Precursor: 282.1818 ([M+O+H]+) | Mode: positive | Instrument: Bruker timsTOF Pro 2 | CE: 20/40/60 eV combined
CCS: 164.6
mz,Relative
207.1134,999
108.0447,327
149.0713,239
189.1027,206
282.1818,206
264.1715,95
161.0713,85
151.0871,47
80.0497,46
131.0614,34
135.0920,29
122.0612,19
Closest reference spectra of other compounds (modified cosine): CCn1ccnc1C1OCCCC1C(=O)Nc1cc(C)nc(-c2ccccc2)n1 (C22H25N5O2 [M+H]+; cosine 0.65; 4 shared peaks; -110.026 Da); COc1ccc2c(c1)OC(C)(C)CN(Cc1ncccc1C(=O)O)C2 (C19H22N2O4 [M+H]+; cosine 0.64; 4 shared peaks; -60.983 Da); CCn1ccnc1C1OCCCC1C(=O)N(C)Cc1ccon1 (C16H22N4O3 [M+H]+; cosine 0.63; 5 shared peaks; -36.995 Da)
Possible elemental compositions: C14H23N3O2 (+2.2 ppm), C13H28ClNO2 (-4.7 ppm), C7H20FN9O (+8.0 ppm); 7 CHNOPSFCl formulas within 10 ppm
Chemical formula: C14H23N3O2
Propose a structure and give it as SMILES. C1CN(C(=O)c2[nH]ccc2C)CCCN1C(C)CO
